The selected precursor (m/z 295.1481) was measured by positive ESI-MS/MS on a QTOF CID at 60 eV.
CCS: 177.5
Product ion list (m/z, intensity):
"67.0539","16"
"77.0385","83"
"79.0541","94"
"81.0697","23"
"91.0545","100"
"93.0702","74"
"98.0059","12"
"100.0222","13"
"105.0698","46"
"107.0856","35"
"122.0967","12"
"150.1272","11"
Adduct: [M+H]+
Neutral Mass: 294.1402
Precursor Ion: C15H23N2O2S+
Fragments: 107.0856 C8H11+; 105.0698 C8H9+; 93.0702 C7H9+; 91.0545 C7H7+; 81.0697 C6H9+; 79.0541 C6H7+; 77.0385 C6H5+; 67.0539 C5H7+
Formula: C15H22N2O2S
Rdbe: 6
Groups: amide; alcohol; piperidine; thiazole
Smiles: Cc1ncc(C(=O)N2CCC3(CCC(O)CC3)CC2)s1
